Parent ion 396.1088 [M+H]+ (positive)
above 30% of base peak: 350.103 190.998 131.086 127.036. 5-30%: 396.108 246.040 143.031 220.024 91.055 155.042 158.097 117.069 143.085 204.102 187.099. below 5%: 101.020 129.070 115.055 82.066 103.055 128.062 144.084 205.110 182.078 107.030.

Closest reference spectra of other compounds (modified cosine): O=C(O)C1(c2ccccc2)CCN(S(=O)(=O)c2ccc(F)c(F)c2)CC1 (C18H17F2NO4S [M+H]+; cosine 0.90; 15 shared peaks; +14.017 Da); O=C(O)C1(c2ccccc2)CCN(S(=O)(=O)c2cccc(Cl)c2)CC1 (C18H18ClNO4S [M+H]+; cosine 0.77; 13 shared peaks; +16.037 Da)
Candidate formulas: C19H19F2NO4S (+3.1 ppm), C11H15F6N5O4 (-3.3 ppm), C14H14FN7O6 (+6.5 ppm); 167 CHNOPSFCl formulas within 10 ppm
Which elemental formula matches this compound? C19H19F2NO4S
Which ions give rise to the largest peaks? 350.103 C18H18F2NO2S+, 246.040 C10H10F2NO2S+, 190.998 C7H5F2O2S+, 131.086 C10H11+, 127.036 C7H5F2+
Neutral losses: CH2O2 (formic acid (or H2O + CO)) to 350.103
Anyone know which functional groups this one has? carboxylic acid, sulfonamide, benzene ring, piperidine, aryl fluoride
What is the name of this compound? 1-(2,3-difluoro-4-methylbenzenesulfonyl)-4-phenylpiperidine-4-carboxylic acid
Give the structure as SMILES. Cc1ccc(S(=O)(=O)N2CCC(C(=O)O)(c3ccccc3)CC2)c(F)c1F
Instrument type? Bruker timsTOF Pro 2
Collision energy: 20/40/60 eV combined
CCS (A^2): 187.6
